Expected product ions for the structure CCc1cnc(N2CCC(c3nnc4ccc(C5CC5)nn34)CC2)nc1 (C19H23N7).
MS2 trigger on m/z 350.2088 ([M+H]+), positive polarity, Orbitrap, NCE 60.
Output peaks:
mass/charge | relative abundance [%] | label
---: | ---: | ---:
188.1181 | 100 | C11H14N3+
136.0866 | 26 | C7H10N3+
215.0927 | 15 | 
162.1023 | 11 | C9H12N3+
187.0977 | 10 | C10H11N4+
227.1292 | 5 | C13H15N4+
350.2090 | 5 | C19H24N7+
215.1293 | 5 | C12H15N4+
161.0819 | 4 | C8H9N4+
190.1338 | 3 | C11H16N3+
134.0709 | 3 | C7H8N3+
174.1024 | 3 | C10H12N3+
200.1181 | 3 | C12H14N3+
172.0868 | 3 | C10H10N3+
186.1026 | 3 | C11H12N3+
213.1135 | 3 | C12H13N4+
148.0866 | 2 | C8H10N3+
150.1023 | 2 | C8H12N3+
159.0662 | 2 | C8H7N4+
119.0600 | 2 | C7H7N2+
